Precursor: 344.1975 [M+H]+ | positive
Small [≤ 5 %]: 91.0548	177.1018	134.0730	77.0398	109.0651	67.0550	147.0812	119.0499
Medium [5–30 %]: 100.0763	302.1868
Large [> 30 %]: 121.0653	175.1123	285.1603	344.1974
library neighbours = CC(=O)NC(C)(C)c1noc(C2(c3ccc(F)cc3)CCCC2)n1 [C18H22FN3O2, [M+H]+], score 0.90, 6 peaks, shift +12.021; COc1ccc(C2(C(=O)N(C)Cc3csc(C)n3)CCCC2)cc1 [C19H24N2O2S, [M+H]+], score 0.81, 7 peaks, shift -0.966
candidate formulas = C19H25N3O3 (+1.8 ppm), C18H30ClNO3 (-3.5 ppm), C11H29N5O5S (+3.7 ppm), C17H22FN7 (-5.4 ppm), C9H29N9OS2 (-10.0 ppm); 40 CHNOPSFCl formulas within 10 ppm
formula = C19H25N3O3
diagnostic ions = 77.0398 = phenyl
name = N-(2-{5-[1-(4-methoxyphenyl)cyclopentyl]-1,2,4-oxadiazol-3-yl}propan-2-yl)acetamide
smiles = COc1ccc(C2(c3nc(C(C)(C)NC(C)=O)no3)CCCC2)cc1
instrument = Bruker timsTOF Pro 2
collision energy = 20/40/60 eV combined
ccs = 181.8
